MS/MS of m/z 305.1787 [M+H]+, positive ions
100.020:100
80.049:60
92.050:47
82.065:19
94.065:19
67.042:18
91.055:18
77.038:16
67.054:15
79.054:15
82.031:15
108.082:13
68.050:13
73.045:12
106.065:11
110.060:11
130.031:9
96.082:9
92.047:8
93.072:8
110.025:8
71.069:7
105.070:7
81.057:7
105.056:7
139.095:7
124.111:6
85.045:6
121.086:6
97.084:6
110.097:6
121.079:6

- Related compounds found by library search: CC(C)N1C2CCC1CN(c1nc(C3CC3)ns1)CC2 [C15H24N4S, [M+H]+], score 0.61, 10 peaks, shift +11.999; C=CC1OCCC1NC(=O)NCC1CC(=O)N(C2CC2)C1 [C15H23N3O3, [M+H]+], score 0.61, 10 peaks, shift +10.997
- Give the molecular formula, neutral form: C13H22F2N4O2
- Which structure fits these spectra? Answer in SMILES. CCC(CC)CN(CC)C(=O)c1cn(C(F)(F)CO)nn1
- Which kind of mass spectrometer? Bruker timsTOF Pro 2
- Which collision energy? 60 eV
- CCS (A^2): 168.4
